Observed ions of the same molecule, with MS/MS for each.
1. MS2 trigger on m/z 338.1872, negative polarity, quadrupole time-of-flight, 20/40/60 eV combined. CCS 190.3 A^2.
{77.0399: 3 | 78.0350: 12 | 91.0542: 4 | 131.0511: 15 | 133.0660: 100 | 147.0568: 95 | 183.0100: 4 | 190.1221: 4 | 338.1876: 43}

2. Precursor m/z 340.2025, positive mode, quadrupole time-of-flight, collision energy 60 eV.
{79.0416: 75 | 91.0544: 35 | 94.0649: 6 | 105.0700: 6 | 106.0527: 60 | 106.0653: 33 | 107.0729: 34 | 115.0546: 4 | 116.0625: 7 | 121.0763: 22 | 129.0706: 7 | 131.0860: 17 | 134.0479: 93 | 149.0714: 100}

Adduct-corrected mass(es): 339.1945 from 338.1872 as [M-H]-, 339.1952 from 340.2025 as [M+H]+.
{"formula": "C20H25N3O2", "fragments": "from the [M-H]- precursor, 147.0568 C8H7N2O-, 133.0660 C9H9O-, 131.0511 C9H7O-, 91.0542 C7H7-, 78.0350 C5H4N-", "smiles": "CC(NC(=O)N1CCOC(CCc2ccccc2)C1)c1ccncc1", "name": "2-(2-phenylethyl)-N-[1-(pyridin-4-yl)ethyl]morpholine-4-carboxamide"}
